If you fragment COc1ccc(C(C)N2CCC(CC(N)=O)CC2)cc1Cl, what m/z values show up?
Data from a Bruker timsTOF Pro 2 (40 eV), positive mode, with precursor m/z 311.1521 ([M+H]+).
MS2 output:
ions <- data.frame(mz = c(103.0550, 105.0711, 119.0500, 126.0920, 133.0658, 134.0732, 139.0320, 143.1192, 154.0192, 169.0421),
  intensity = c(10.8, 2.7, 4.0, 8.6, 6.0, 28.0, 2.6, 3.7, 16.2, 100.0))
Collision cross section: 173.7
